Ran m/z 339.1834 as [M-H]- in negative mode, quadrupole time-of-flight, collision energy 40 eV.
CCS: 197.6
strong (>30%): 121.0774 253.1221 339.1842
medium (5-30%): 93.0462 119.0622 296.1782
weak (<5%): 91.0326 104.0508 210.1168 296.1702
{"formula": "C19H24N4O2", "groups": "amide, tertiary amine, benzene ring, morpholine, pyrazole", "name": "N-{4-[(morpholin-4-yl)methyl]phenyl}-4,5,6,7-tetrahydro-2H-indazole-3-carboxamide", "smiles": "O=C(Nc1ccc(CN2CCOCC2)cc1)c1[nH]nc2c1CCCC2"}
